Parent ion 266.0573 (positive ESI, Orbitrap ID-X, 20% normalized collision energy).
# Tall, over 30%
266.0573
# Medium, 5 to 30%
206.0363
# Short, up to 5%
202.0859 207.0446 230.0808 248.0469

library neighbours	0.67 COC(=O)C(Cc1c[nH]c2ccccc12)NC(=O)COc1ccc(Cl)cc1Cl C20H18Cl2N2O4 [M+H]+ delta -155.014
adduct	[M+H]+
neutral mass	265.0506
formula	C13H12ClNO3
fragments	230.0808 C13H12NO3+; 206.0363 C11H9ClNO+
smiles	COC(=O)C(O)c1c(C)nc2ccccc2c1Cl
